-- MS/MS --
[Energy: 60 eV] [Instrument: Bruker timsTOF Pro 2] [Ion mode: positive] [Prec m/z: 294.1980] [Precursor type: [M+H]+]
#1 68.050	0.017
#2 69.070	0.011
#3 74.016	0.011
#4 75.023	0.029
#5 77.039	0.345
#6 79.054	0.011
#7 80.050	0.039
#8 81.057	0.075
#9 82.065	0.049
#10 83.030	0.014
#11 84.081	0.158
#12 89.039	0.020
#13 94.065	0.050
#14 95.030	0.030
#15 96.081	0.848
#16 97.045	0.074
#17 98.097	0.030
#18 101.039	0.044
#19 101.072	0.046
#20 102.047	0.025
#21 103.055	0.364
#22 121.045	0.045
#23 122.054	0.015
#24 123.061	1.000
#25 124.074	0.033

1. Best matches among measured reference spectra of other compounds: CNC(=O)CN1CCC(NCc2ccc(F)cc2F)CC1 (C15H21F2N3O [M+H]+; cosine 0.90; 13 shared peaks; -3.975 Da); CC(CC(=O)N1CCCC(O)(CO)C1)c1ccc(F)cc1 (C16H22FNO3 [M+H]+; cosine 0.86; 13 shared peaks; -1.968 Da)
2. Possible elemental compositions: C18H28ClN (-1.0 ppm), C16H24FN3O (+1.3 ppm), C14H29FNO2P (-4.3 ppm), C19H23N3 (+5.2 ppm); 9 CHNOPSFCl formulas within 10 ppm
3. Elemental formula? C16H24FN3O
4. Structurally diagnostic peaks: 84.081 = tetrahydropyridinium (piperidine type)
5. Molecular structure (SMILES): CNC(=O)CN1CCC(NCc2ccc(C)c(F)c2)CC1
